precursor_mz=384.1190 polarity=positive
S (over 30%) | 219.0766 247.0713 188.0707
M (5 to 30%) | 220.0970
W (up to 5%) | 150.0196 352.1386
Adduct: [M+H]+
Formula: C19H17N3O6
Class: Benzoic acids and derivatives
Smiles: c1(C(=O)O)ccccc1NC(=O)C1CCCN1C(=O)c1ccc([N+](=O)[O-])cc1
Instrument: Orbitrap ID-X
Collision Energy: NCE 15%
